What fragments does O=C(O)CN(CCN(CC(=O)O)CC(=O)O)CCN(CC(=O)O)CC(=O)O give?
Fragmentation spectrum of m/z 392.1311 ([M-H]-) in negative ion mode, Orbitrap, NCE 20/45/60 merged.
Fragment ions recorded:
-----
88.040 [14] C3H6NO2-;
114.055 [28] C5H8NO2-;
145.097 [16] C6H13N2O2-;
200.139 [12];
214.155 [19];
348.142 [12];
392.129 [100] C14H22N3O10-
-----
